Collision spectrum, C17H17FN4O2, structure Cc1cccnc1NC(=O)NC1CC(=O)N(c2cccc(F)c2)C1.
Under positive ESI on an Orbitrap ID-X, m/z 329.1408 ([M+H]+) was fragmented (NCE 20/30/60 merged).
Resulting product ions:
<pre>
109.0759 30% "C6H9N2+"
110.0598 24%
122.0399 7% "C7H5FN+"
135.0551 49% "C7H7N2O+"
136.0555 5% "C8H7FN+"
150.0712 20% "C9H9FN+"
152.0816 100% "C7H10N3O+"
178.0662 52% "C10H9FNO+"
179.0613 3% "C9H8FN2O+"
221.0721 8% "C11H10FN2O2+"
329.1401 27% "C17H18FN4O2+"
</pre>
